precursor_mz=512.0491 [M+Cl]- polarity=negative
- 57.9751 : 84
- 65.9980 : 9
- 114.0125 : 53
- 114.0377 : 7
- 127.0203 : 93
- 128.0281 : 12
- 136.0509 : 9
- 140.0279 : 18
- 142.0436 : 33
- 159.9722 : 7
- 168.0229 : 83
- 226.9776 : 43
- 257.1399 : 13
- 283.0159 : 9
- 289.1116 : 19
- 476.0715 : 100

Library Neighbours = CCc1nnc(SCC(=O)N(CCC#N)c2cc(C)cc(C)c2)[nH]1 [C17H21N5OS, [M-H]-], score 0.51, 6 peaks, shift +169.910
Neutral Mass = 477.0793
Formula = C21H21Cl2N5O2S
Precursor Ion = C21H21Cl3N5O2S-
Smiles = CC(NC(=O)CSc1nnc(CC(=O)Nc2ccc(Cl)c(Cl)c2)n1C)c1ccccc1
Instrument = Orbitrap ID-X
Collision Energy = stepped or merged NCE 15/20/60
